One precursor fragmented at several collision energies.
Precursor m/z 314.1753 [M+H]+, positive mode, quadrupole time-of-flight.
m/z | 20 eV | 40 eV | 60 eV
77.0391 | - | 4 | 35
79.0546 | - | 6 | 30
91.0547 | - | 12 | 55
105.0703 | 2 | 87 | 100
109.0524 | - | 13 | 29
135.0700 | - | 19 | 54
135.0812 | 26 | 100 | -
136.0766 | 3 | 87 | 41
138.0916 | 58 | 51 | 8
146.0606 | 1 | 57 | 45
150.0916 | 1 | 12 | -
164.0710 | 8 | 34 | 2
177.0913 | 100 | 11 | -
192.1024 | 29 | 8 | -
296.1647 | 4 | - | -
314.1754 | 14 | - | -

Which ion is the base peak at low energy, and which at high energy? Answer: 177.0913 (C11H13O2+) and 105.0703 (C8H9+), respectively.
FRAGMENTS	192.1024 C11H14NO2+, 177.0913 C11H13O2+, 164.0710 C9H10NO2+, 150.0916 C9H12NO+, 146.0606 C9H8NO+, 138.0916 C8H12NO+, 136.0766 C8H10NO+, 135.0812 C9H11O+
FORMULA	C19H23NO3
SMILES	CCc1cc(O)ccc1NC(=O)CCOc1ccc(C)cc1C
NAME	3-(2,4-dimethylphenoxy)-N-(2-ethyl-4-hydroxyphenyl)propanamide
